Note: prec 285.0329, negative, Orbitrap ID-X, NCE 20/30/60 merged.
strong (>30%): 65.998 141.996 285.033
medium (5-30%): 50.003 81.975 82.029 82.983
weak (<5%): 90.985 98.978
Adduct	[M-H]-
Formula	C14H10N2O3S
Groups	ester; ketone; methoxy; benzene ring; indole; thiazole
Smiles	COC(=O)c1csc(C(=O)c2c[nH]c3ccccc23)n1
